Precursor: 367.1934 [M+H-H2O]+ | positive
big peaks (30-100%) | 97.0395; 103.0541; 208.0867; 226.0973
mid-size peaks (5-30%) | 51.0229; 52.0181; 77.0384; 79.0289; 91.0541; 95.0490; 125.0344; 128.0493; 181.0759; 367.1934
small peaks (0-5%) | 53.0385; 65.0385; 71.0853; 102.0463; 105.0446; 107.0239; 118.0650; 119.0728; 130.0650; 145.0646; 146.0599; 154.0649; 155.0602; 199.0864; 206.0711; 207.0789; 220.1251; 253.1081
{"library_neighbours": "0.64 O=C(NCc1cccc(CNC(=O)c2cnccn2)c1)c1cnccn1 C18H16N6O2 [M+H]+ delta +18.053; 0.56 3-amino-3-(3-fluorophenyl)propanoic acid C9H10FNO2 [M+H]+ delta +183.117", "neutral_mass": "384.1969", "formula": "C19H25BN4O4", "precursor_ion": "C19H24BN4O3+", "fragments": "226.0973 C13H12N3O+, 208.0867 C13H10N3+, 128.0493 C9H6N+, 103.0541 C8H7+, 95.0490 C6H7O+, 91.0541 C7H7+, 79.0289 C4H3N2+, 77.0384 C6H5+", "smiles": "C(C(C)C)C(NC(=O)C(Cc1ccccc1)NC(=O)c1cnccn1)B(O)O", "name": "Bortezomib", "instrument": "Orbitrap ID-X, MSn scans merged into one pseudo-MS2", "collision_energy": "stepped or merged NCE 20/30/40/60"}
